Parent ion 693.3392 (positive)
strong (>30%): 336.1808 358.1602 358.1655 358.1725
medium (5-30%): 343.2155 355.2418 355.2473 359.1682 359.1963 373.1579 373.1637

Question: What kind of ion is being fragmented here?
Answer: [2M+Na]+
Question: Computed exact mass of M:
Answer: 335.1746
Question: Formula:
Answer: C19H21N5O
Question: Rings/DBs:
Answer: 12
Question: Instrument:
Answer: Bruker timsTOF Pro 2
Question: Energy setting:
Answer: 40 eV
Question: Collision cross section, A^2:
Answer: 271.1
